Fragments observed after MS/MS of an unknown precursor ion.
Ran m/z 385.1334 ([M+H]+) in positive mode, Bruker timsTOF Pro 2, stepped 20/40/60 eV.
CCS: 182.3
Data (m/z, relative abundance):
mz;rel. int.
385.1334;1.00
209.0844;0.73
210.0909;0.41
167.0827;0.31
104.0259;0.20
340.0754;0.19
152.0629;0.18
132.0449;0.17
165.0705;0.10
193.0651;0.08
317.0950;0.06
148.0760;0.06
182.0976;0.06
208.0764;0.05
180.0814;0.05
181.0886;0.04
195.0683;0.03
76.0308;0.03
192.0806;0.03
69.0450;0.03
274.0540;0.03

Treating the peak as [M+H]+ leaves a neutral of 385.1334 - 1.0073 = 384.1261 Da.
Only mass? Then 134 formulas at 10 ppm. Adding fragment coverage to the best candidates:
C10H22FN8O3PS +1.0 ppm, 100%
C19H20N4O3S +1.3 ppm, 100%
C14H15F3N8O2 -2.3 ppm, 97%
Result: C19H20N4O3S (+1.3 ppm, RDBE 12). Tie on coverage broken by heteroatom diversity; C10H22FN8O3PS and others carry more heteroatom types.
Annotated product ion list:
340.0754 C17H14N3O3S+, loss of dimethylamine or ethylamine (C2H7N)
317.0950 C16H17N2O3S+, loss of C3H4N2
208.0764 C14H10NO+, loss of C5H11N3O2S
193.0651 C14H9O+, loss of C5H12N4O2S
182.0976 C13H12N+, loss of C6H9N3O3S
180.0814 C13H10N+, loss of C6H11N3O3S
132.0449 C8H6NO+, loss of C11H15N3O2S
For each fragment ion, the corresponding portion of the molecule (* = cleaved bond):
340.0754 *S(=O)(=O)c1ccc(C(=O)Nc2cccc(Cn3ccnc3)c2)cc1
317.0950 *Cc1cccc(NC(=O)c2ccc(S(=O)(=O)N(C)C)cc2)c1
208.0764 *Cc1cccc(NC(=O)c2ccc(*)cc2)c1
132.0449 *Cc1cccc(NC(*)=O)c1
So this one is 4-(dimethylsulfamoyl)-N-{3-[(1H-imidazol-1-yl)methyl]phenyl}benzamide, C19H20N4O3S, with SMILES CN(C)S(=O)(=O)c1ccc(C(=O)Nc2cccc(Cn3ccnc3)c2)cc1.
